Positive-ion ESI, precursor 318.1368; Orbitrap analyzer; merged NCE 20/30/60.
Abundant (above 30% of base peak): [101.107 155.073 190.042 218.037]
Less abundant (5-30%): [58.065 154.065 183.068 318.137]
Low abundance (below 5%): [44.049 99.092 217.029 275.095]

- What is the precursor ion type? [M+H]+
- The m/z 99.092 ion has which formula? C5H11N2+
- What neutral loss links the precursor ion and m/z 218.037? C5H12N2
- Give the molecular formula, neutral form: C17H20ClN3O
- Unsaturation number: 9
- Anyone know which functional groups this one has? amide; tertiary amine; benzene ring; piperazine; aryl chloride
- What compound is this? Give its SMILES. CN1CCN(C(=O)Cc2cccn2-c2cccc(Cl)c2)CC1
- Assigned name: 2-[1-(3-CHLOROPHENYL)-1H-PYRROL-2-YL]-1-(4-METHYLPIPERAZIN-1-YL)ETHAN-1-ONE
